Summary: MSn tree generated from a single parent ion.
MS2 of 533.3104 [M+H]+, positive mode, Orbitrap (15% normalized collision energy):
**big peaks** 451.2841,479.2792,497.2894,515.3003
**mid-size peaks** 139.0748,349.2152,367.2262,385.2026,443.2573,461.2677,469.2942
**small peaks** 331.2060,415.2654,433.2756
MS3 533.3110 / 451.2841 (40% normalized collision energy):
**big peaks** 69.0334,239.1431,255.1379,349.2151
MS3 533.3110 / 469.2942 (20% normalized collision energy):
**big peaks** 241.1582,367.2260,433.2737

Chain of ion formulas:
C30H45O8+, minus CH6O4 gives C29H39O4+
C30H45O8+, minus CH4O3 gives C29H41O5+
formula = C30H44O8
name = Ganoderic Acid G
smiles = CC(CC(=O)CC(C)C1CC(=O)C2(C)C3=C(C(=O)C(O)C12C)C1(C)CCC(O)C(C)(C)C1CC3O)C(=O)O
reported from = Ganoderma lucidum
